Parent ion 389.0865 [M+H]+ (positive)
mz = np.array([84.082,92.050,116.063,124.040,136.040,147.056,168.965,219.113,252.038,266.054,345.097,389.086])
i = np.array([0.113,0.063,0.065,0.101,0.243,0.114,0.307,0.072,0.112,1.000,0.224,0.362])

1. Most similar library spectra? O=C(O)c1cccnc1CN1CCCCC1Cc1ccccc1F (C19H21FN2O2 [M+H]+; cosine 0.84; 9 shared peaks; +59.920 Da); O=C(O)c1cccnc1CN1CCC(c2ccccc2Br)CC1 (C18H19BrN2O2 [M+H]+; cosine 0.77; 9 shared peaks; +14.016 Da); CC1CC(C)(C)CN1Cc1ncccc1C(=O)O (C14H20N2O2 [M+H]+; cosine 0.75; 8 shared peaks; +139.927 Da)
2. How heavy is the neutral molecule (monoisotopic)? 388.0786
3. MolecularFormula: C19H21BrN2O2
4. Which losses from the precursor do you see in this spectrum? CO2 (carbon dioxide) to 345.097
5. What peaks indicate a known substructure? 84.082 = tetrahydropyridinium (piperidine type)
6. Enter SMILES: O=C(O)c1cccnc1CN1CCCCC1Cc1cccc(Br)c1
7. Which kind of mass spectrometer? Bruker timsTOF Pro 2
8. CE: 40 eV
9. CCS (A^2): 175.9
